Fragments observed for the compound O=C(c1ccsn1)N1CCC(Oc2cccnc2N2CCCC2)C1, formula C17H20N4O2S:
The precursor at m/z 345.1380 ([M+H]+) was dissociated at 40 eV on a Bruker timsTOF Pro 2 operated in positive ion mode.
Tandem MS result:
> 30 %: 165.103 [C9H13N2O+]. 5–30 %: 111.986 [C4H2NOS+]	123.056 [C6H7N2O+]	163.087 [C9H11N2O+]	181.044 [C8H9N2OS+]. ≤ 5 %: 83.991 [C3H2NS+]	111.056	345.139 [C17H21N4O2S+].
Collision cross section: 171.9
